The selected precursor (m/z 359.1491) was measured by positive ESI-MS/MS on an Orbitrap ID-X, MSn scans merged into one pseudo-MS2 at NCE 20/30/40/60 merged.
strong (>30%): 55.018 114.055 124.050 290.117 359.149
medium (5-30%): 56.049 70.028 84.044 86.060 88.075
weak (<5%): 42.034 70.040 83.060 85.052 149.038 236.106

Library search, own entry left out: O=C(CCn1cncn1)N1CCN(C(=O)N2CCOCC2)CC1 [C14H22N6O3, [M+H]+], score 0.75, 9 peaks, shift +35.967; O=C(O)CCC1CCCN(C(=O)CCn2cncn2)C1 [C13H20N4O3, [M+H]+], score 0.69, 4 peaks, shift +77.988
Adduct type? [M+H]+
Formulas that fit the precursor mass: C14H15FN10O (+1.1 ppm), C13H22N6O4S (-1.4 ppm), C11H16F2N10O2 (-2.1 ppm), C12H20FN8O2P (-3.5 ppm), C21H23FO2S (+4.3 ppm); 41 CHNOPSFCl formulas within 5 ppm
Neutral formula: C13H22N6O4S
Q: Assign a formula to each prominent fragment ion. 290.117 C11H20N3O4S+; 124.050 C5H6N3O+; 86.060 C4H8NO+; 56.049 C3H6N+; 55.018 C3H3O+
What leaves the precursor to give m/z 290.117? C2H3N3
Q: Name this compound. 4-({4-[3-(1H-1,2,4-triazol-1-yl)propanoyl]-1-piperazinyl}sulfonyl)morpholine
Enter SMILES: O=C(CCn1cncn1)N1CCN(S(=O)(=O)N2CCOCC2)CC1
